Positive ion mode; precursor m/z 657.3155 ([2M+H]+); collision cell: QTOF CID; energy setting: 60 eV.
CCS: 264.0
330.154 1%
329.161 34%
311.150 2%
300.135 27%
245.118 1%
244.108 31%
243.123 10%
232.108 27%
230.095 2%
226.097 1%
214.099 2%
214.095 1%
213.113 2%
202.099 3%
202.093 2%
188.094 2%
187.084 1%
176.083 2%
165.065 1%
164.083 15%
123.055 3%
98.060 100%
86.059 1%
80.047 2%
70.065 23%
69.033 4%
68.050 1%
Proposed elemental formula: C17H20N4O3
Peak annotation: 329.161 C17H21N4O3+; 300.135 C16H18N3O3+; 244.108 C13H14N3O2+; 232.108 C12H14N3O2+; 164.083 C8H10N3O+; 98.060 C5H8NO+; 70.065 C4H8N+; 69.033 C4H5O+
What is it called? N-{4-[(5-cyclopropyl-1,2,4-oxadiazol-3-yl)methoxy]phenyl}pyrrolidine-3-carboxamide
Putative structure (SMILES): O=C(Nc1ccc(OCc2noc(C3CC3)n2)cc1)C1CCNC1
